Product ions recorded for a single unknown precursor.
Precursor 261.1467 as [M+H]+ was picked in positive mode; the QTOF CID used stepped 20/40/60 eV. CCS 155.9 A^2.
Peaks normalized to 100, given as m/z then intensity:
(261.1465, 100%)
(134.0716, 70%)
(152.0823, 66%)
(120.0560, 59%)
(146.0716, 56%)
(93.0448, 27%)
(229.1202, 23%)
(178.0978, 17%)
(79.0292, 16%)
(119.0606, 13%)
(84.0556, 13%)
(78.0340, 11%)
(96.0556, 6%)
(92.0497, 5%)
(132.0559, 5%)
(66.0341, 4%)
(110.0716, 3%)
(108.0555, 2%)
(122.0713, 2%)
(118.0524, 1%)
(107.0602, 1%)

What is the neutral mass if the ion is [M+H]+? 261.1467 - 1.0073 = 260.1394 Da.
There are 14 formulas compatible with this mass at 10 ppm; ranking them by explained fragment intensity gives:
C12H16N6O +3.3 ppm, 100%
C16H20O3 -7.0 ppm, 80%
C14H19F3O +2.4 ppm, 65%
C9H17FN6O2 -1.1 ppm, 45%
C10H21N4O2P -3.0 ppm, 45%
m/z 93.0448: C5H5N2+ (C12H16N6O); unassigned (C16H20O3).
Note: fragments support C12H16N6O best. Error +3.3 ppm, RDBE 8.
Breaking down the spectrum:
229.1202 C11H13N6+, loss of methanol (CH4O)
178.0978 C9H12N3O+, loss of C3H5N3
152.0823 C7H10N3O+, loss of C5H7N3
146.0716 C8H8N3+, loss of C4H9N3O
134.0716 C7H8N3+, loss of C5H9N3O
120.0560 C6H6N3+, loss of C6H11N3O
119.0606 C7H7N2+, loss of C5H10N4O
93.0448 C5H5N2+, loss of C7H12N4O
79.0292 C4H3N2+, loss of C8H14N4O
The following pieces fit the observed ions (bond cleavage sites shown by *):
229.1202 *C1CC(c2nc(C)n[nH]2)N(c2cnccn2)C1
178.0978 *C1CC(OC)CN1c1cnccn1
146.0716 *C1CC(*)N(c2cnccn2)C1
79.0292 *c1cnccn1
The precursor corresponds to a C12H16N6O species with structure COC1CC(c2nc(C)n[nH]2)N(c2cnccn2)C1.
